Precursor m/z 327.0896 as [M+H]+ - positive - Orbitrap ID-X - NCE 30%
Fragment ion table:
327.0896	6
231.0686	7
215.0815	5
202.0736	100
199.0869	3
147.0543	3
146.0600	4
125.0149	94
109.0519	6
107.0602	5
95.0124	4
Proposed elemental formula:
C18H15ClN2O2
Proposed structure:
O=C(Nc1ccc(NCc2ccc(Cl)cc2)cc1)c1ccco1
Give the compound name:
N-{4-[(4-chlorobenzyl)amino]phenyl}furan-2-carboxamide
